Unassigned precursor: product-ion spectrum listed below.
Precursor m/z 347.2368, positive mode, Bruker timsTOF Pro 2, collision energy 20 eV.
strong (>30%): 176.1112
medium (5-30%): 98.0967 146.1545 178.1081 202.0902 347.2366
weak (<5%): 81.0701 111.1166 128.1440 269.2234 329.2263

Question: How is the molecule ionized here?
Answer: [M+H]+
Question: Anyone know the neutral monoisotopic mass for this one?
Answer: 346.2290
Question: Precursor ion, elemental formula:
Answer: C17H35N2O3S+
Question: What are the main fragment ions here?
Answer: 202.0902 C9H16NO2S+; 176.1112 C8H18NOS+; 146.1545 C8H20NO+; 128.1440 C8H18N+; 98.0967 C6H12N+
Question: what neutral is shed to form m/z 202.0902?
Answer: C8H19NO
Question: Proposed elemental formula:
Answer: C17H34N2O3S
Question: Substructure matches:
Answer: alcohol; urea
Question: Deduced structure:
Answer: CCS(=O)C1CCCCC1NC(=O)NCC(C)(C)C(O)C(C)C
Question: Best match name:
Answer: 1-[2-(ethanesulfinyl)cyclohexyl]-3-(3-hydroxy-2,2,4-trimethylpentyl)urea
